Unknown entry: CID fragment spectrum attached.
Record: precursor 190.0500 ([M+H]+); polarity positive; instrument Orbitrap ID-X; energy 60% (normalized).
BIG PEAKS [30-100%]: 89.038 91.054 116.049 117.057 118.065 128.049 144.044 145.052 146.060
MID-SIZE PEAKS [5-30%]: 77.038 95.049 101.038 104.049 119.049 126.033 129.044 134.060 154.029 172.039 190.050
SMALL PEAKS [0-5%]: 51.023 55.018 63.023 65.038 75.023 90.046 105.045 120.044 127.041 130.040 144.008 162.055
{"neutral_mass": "189.0426", "precursor_ion": "C10H8NO3+", "fragments": "146.060 C9H8NO+, 128.049 C9H6N+, 118.065 C8H8N+, 117.057 C8H7N+, 116.049 C8H6N+", "neutral_losses": "CO2 (carbon dioxide) to 146.060", "diagnostic_ions": "77.038 = phenyl", "formula": "C10H7NO3", "rdbe": "8", "class": "Quinoline carboxylic acids", "groups": "carboxylic acid; phenol; benzene ring; pyridine", "smiles": "O=C(O)c1ccc(O)c2ncccc12"}
